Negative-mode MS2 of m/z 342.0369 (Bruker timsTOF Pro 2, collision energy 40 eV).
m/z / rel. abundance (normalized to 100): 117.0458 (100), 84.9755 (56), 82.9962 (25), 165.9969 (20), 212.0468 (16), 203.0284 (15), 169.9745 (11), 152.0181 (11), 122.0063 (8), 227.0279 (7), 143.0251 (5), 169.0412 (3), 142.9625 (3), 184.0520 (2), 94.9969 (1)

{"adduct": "[M-H]-", "formula": "C16H13N3O2S2", "smiles": "N#Cc1ccc(NC(=O)C2CSCN2C(=O)c2cccs2)cc1", "name": "N-(4-cyanophenyl)-3-(thiophene-2-carbonyl)-1,3-thiazolidine-4-carboxamide"}
